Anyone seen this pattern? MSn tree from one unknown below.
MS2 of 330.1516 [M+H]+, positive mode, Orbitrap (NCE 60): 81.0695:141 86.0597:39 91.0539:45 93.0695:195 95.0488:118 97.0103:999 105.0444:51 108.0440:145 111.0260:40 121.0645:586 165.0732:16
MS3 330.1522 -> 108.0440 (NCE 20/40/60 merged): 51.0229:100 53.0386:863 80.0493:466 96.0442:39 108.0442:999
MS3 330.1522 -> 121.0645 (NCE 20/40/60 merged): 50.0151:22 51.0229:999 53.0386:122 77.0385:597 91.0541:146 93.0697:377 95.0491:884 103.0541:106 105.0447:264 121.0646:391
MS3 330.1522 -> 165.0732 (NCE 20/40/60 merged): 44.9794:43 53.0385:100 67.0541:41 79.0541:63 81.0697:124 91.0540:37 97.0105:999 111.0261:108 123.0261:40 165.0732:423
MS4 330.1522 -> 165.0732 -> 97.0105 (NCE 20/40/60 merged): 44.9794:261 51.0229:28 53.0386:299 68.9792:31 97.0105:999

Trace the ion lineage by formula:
C19H24NO2S+ -(C11H15NOS)-> C8H9O+
C19H24NO2S+ -(C9H11NO2)-> C10H13S+ -(C5H8)-> C5H5S+
Which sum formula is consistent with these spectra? C19H23NO2S. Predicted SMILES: CC(Oc1ccccc1)C(=O)NCC1(c2ccsc2)CCCC1.
